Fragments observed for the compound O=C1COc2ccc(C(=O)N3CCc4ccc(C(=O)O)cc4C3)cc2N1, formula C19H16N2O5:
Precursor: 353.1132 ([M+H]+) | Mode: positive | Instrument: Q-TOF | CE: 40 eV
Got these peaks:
92.0507 2 C6H6N+
115.0544 5 C9H7+
117.0707 10 C9H9+
142.0659 28 C10H8N+
148.0398 15 C8H6NO2+
160.0765 9 C10H10NO+
176.0349 100 C9H6NO3+
186.0553 4 C11H8NO2+
204.0673 5 C11H10NO3+
CCS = 186.9
